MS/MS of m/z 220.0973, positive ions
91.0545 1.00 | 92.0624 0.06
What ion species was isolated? [M+H-CH3OH]+
Mass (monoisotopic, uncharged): 251.1158
Possible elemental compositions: C13H17NO4 (+1.9 ppm), C7H18N5O3P (+6.0 ppm), C11H22FNS2 (-6.1 ppm), C11H14FN5O (-8.0 ppm); 9 CHNOPSFCl formulas within 10 ppm
Which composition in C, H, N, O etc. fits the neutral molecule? C13H17NO4
Tentative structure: COC(=O)CCNC(=O)Cc1ccccc1OC
Instrument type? Bruker timsTOF Pro 2
CE: 60 eV
CCS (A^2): 147.0
